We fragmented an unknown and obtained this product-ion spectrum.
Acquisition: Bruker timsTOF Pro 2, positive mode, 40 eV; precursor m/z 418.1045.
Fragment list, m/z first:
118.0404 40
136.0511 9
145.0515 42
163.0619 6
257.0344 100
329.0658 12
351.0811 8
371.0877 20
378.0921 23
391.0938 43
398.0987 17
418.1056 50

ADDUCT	[M+H]+
FORMULA	C18H11F4N7O
GROUPS	amide; benzene ring; pyridine; pyrazole; trifluoromethyl; aryl fluoride
SMILES	O=C(Nc1ccc(-n2nccn2)nc1)c1cnn(-c2ccccc2F)c1C(F)(F)F
